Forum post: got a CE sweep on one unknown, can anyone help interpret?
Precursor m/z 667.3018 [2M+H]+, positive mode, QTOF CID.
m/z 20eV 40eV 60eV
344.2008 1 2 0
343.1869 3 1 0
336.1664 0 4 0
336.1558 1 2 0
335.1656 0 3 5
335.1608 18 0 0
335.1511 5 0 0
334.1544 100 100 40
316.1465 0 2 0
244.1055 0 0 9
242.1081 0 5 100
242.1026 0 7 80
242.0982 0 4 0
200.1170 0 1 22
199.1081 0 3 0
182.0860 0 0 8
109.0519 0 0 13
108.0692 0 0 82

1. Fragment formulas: 334.1544 C20H20N3O2+; 200.1170 C12H14N3+; 108.0692 C6H8N2+
2. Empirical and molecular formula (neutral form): C20H19N3O2
3. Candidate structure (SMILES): O=C(Cc1cccc(O)c1)Nc1ccc(NCc2ccccn2)cc1
4. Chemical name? 2-(3-hydroxyphenyl)-N-(4-{[(pyridin-2-yl)methyl]amino}phenyl)acetamide
